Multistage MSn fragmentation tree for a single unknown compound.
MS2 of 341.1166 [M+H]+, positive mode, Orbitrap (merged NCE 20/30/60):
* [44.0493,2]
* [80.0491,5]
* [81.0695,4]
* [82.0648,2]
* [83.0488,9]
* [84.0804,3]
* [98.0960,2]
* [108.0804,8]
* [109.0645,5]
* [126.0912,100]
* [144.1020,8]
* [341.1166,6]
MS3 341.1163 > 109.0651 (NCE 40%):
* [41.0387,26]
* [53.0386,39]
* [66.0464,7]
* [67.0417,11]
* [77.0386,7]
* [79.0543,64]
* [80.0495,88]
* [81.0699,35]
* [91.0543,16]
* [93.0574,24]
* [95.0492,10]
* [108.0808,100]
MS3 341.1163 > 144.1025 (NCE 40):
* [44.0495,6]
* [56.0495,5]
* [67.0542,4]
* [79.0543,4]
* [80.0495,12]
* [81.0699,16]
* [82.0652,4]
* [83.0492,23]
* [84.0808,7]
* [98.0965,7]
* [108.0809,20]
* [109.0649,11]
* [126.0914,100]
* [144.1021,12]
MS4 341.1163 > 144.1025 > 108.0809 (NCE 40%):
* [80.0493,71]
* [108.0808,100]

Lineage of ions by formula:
C15H21N2O5S+ -(C8H12N2O4S)-> C7H9O+
C15H21N2O5S+ -(C8H7NO3S)-> C7H14NO2+ -(H4O2)-> C7H10N+
FORMULA: C15H20N2O5S
SMILES: CS(=O)(=O)c1ccc(NC(=O)N2CCCC(CC(=O)O)C2)cc1
